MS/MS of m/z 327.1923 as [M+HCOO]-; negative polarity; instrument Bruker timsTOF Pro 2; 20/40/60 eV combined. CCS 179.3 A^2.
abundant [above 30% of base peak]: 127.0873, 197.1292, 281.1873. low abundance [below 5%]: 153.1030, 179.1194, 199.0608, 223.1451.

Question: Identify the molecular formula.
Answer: C15H26N2O3
Question: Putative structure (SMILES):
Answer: CCCC(=O)N1CCCCC1C(=O)NC1CC(C)(O)C1
